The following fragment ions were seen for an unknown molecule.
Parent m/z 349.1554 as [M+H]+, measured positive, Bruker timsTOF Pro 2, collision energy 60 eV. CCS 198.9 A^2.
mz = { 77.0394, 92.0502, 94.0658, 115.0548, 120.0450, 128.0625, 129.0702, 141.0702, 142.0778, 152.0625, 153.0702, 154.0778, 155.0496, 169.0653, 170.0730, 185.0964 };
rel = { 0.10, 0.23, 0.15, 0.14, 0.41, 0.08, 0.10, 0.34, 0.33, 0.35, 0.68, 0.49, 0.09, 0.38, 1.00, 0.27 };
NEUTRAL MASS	348.1474
PRECURSOR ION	C21H21N2O3+
FRAGMENTS	170.0730 C12H10O+, 154.0778 C12H10+, 153.0702 C12H9+
FORMULA	C21H20N2O3
RDBE	13
GROUPS	amide; methoxy; benzene ring
SMILES	COc1ccc2cc(C(C)C(=O)Nc3ccc(C(N)=O)cc3)ccc2c1
